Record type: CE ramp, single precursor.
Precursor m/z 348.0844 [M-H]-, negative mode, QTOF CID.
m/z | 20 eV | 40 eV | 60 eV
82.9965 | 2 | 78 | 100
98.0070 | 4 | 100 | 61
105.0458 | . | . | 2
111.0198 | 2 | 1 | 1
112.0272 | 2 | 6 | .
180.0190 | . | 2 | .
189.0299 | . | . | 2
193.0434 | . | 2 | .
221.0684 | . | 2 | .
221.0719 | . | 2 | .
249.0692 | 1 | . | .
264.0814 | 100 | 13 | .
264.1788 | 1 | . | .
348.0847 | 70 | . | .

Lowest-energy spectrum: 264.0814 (C12H14N3O2S-) on top. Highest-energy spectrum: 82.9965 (C4H3S-) on top.
Formula	C16H19N3O2S2
Smiles	Cc1csc(C(NC(=O)C(C)NC(=O)c2cccs2)C2CC2)n1
